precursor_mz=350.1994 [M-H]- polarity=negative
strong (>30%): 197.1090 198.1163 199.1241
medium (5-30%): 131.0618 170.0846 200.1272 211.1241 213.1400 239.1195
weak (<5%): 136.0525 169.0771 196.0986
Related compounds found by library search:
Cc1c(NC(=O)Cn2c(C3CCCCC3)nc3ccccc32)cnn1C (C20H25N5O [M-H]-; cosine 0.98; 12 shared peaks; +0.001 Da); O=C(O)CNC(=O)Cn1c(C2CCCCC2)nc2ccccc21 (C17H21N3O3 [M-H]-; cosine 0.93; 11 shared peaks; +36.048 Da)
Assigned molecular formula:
C20H25N5O
What's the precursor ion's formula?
C20H24N5O-
Which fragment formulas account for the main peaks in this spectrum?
199.1241 C13H15N2-, 198.1163 C13H14N2-, 197.1090 C13H13N2-
Give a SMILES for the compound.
O=C(Cn1c(C2CCCCC2)nc2ccccc21)Nc1cn(C)nc1C
Instrument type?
Bruker timsTOF Pro 2
Collision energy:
40 eV
CCS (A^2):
193.2
